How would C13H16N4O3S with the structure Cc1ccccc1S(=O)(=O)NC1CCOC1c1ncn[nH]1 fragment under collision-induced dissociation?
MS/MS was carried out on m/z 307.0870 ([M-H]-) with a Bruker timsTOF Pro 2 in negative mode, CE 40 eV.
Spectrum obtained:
Large: 68.0262,91.0561,96.0209,98.0365,155.0171,170.0277. Medium: 81.0337,82.0415,106.0669,123.0317,153.0783,194.0283,307.0873. Small: 107.0362,107.0501,206.0266.
Collision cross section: 165.0
